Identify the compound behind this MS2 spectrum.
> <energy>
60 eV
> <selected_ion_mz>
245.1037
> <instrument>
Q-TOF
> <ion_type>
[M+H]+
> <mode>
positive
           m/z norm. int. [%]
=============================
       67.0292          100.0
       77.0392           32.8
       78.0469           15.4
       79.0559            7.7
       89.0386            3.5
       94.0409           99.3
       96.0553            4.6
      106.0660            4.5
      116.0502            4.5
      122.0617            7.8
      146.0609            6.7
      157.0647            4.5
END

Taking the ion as [M+H]+, the neutral mass is 245.1037 - 1.0073 = 244.0964 Da.
Within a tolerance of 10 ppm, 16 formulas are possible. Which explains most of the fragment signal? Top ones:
C12H12N4O2 +1.6 ppm, 98%
C9H13FN4O3 -3.1 ppm, 95%
C7H13ClN8 +5.1 ppm, 93%
C10H17N2O3P -5.1 ppm, 60%
C11H17ClN2O2 -5.9 ppm, 58%
With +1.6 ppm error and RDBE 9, C12H12N4O2 fits the fragments better than the alternatives.
Taking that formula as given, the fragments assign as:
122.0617 C7H8NO+, loss of C5H5N3O
116.0502 C8H6N+, loss of C4H7N3O2
106.0660 C7H8N+, loss of C5H5N3O2
96.0553 C4H6N3+, loss of C8H7NO2
94.0409 C4H4N3+, loss of C8H9NO2
89.0386 C7H5+, loss of C5H8N4O2
79.0559 C6H7+, loss of C6H6N4O2
78.0469 C6H6+, loss of C6H7N4O2
77.0392 C6H5+, loss of C6H8N4O2; phenyl
Structural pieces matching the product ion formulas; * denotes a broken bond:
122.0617 *Nc1ccc(C)cc1O
106.0660 *Nc1ccc(C)cc1*
96.0553 *c1nccnc1N
94.0409 *c1nccnc1N
Identified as 3-amino-N-(2-hydroxy-4-methylphenyl)pyrazine-2-carboxamide (C12H12N4O2); SMILES: Cc1ccc(NC(=O)c2nccnc2N)c(O)c1
